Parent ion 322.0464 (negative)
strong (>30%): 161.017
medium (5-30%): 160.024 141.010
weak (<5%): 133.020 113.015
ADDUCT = [M-H]-
NEUTRAL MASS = 323.0529
CANDIDATE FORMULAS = C11H15ClF5NS (+0.9 ppm), C17H10FN3OS (+2.5 ppm), C9H15ClN5O4P (-4.2 ppm); 82 CHNOPSFCl formulas within 10 ppm
FORMULA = C17H10FN3OS
PRECURSOR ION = C17H9FN3OS-
FRAGMENTS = 141.010 C8HN2O-; 133.020 C7H2FN2-
RDBE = 14
SMILES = N#Cc1cc(F)ccc1NC(=O)c1cnc(-c2ccccc2)s1
INSTRUMENT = Bruker timsTOF Pro 2
COLLISION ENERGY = 40 eV
CCS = 174.2
